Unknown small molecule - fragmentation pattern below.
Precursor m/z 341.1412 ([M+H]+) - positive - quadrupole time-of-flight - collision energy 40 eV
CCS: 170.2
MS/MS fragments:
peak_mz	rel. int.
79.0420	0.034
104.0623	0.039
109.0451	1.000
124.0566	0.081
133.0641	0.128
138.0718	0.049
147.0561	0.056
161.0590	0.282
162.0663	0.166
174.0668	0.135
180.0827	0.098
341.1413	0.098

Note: [M+H]+ assumed; M = 341.1412 - 1.0073 = 340.1339 Da.
Mass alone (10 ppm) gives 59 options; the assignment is C18H17FN4O2, error +1.1 ppm, RDBE 12.
Fragment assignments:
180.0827 C10H11FNO+, loss of C8H7N3O
162.0663 C8H8N3O+, loss of C10H10FNO
161.0590 C10H9O2+, loss of C8H9FN4
138.0718 C8H9FN+, loss of C10H9N3O2
133.0641 C9H9O+, loss of C9H9FN4O
124.0566 C7H7FN+, loss of C11H11N3O2
109.0451 C7H6F+, loss of C11H12N4O2; fluorobenzyl
Which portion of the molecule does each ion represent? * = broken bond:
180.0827 *CC(=O)N(C)Cc1ccccc1F
162.0663 *Oc1cccc(-n2cncn2)c1
138.0718 *N(C)Cc1ccccc1F
124.0566 *N(*)Cc1ccccc1F
Output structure CN(Cc1ccccc1F)C(=O)COc1cccc(-n2cncn2)c1, formula C18H17FN4O2.
